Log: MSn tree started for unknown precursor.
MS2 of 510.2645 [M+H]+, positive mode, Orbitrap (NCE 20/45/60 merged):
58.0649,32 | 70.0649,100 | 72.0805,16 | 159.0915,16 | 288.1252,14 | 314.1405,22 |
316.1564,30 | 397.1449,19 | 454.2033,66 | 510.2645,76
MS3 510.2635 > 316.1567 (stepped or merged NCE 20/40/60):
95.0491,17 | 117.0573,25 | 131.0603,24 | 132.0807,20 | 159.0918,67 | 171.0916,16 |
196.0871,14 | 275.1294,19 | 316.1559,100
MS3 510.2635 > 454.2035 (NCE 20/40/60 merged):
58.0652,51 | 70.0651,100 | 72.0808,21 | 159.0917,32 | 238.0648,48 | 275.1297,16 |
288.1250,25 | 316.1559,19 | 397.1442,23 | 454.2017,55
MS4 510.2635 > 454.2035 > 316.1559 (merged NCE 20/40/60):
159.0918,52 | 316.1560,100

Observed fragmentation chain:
C26H36N7O2S+ -(C7H18N2O2S)-> C19H18N5+
C26H36N7O2S+ -(C4H8)-> C22H28N7O2S+ -(C3H10N2O2S)-> C19H18N5+
FORMULA: C26H35N7O2S
SMILES: Cc1cnc(Nc2ccc(N3CCN(C)CC3)cc2)nc1Nc1cccc(S(=O)(=O)NC(C)(C)C)c1
